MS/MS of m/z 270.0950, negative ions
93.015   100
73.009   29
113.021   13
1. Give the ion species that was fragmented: [M-H]-
2. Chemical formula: C13H15F2NO3
3. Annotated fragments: 113.021 C6H3F2-
4. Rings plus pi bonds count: 6
5. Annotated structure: O=C(NCC1(O)CCOCC1)c1cc(F)ccc1F
6. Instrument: Bruker timsTOF Pro 2
7. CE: 60 eV
8. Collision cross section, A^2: 158.9
